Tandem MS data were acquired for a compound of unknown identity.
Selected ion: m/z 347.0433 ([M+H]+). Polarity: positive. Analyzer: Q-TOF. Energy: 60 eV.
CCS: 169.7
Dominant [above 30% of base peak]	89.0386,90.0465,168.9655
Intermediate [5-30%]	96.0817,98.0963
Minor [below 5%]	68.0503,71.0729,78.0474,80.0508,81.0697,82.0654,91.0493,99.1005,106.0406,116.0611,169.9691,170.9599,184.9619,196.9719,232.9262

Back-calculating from [M+H]+, 347.0433 - 1.0073 yields a neutral mass of 346.0360 Da.
Allowing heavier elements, C13H19BrN2O2S fits at +2.8 ppm (RDBE 5).
Main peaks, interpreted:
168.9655 C7H6Br+, loss of C6H14N2O2S
98.0963 C6H12N+, loss of C7H8BrNO2S
96.0817 C6H10N+, loss of C7H10BrNO2S
90.0465 C7H6+, loss of C6H14BrN2O2S
89.0386 C7H5+, loss of C6H15BrN2O2S
Candidate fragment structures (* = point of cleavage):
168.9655 *c1ccc(C)cc1Br
98.0963 *CCC1CCNC1
96.0817 *CCC1CCNC1
90.0465 *c1ccc(C)cc1*
It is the C13H19BrN2O2S compound drawn as Cc1ccc(S(=O)(=O)NCCC2CCNC2)c(Br)c1.
